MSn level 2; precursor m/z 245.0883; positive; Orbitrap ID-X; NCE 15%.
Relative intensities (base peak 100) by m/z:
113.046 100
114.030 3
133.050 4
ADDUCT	[M+H]+
FORMULA	C8H12N4O5
FRAGMENTS	133.050 C5H9O4+; 113.046 C3H5N4O+
NAME	ribavirin
SMILES	NC(=O)c1ncn(C2OC(CO)C(O)C2O)n1
MAIN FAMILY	Trichocomaceae
